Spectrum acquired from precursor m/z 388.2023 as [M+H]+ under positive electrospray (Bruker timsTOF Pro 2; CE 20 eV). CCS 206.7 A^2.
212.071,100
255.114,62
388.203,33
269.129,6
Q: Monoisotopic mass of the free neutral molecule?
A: 387.1947
Q: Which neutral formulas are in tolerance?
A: C24H25N3O2 (+0.9 ppm), C16H26F5N3O2 (+1.3 ppm), C16H29N5O4S (+2.6 ppm), C11H30ClN9O2S (+4.8 ppm), C19H31FNO4P (-6.3 ppm); 72 CHNOPSFCl formulas within 10 ppm
Q: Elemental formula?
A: C24H25N3O2
Q: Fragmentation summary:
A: 269.129 C16H17N2O2+; 255.114 C15H15N2O2+; 212.071 C13H10NO2+
Q: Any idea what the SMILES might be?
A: c1cc(C)cc(Oc2ccc(C(=O)N3CCN(C)CC3c3ccccc3)cc2)n1
